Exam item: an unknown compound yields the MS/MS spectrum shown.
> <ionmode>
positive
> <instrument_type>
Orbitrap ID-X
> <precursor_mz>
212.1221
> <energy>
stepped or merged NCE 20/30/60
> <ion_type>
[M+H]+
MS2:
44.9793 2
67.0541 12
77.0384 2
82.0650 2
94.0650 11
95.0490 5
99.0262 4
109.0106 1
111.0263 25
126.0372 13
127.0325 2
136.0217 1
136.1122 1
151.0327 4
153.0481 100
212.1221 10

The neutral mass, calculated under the [M+H]+ assumption, is 212.1221 - 1.0073 = 211.1148 Da.
Got 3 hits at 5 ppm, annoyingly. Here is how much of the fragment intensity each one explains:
C10H17N3S +2.4 ppm, 97%
C7H18FN3OS -3.0 ppm, 1%
C9H19ClFNO +4.3 ppm, 55%
C10H17N3S explains m/z 126.0372 as C6H8NS+, a fragment for which C9H19ClFNO has no subformula.
The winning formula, C10H17N3S, shows a +2.4 ppm deviation and RDBE 4.
Diagnostic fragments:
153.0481 C7H9N2S+, loss of C3H9N
151.0327 C7H7N2S+, loss of C3H11N
126.0372 C6H8NS+, loss of C4H10N2
67.0541 C5H7+, loss of C5H11N3S
Substructures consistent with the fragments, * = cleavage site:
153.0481 *C1CCc2nc(N)sc2C1
151.0327 *C1CCc2nc(N)sc2C1
It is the C10H17N3S compound drawn as CCCNC1CCc2nc(N)sc2C1.
